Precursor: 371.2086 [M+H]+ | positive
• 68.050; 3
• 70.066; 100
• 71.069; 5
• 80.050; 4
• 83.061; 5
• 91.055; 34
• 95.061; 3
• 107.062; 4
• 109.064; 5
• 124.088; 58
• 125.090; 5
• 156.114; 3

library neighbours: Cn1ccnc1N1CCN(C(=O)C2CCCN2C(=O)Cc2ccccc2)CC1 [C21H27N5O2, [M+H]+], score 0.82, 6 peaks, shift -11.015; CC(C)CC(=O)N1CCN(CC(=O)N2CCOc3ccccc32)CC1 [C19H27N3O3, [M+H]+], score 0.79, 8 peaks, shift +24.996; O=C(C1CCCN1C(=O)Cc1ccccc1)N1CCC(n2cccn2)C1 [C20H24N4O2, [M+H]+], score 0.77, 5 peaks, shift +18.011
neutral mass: 370.2005
formula: C20H26N4O3
precursor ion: C20H27N4O3+
smiles: COCCc1cc(NC(=O)C2CCCN2C(=O)Cc2ccccc2)n(C)n1
instrument: Bruker timsTOF Pro 2
collision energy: 60 eV
ccs: 190.1
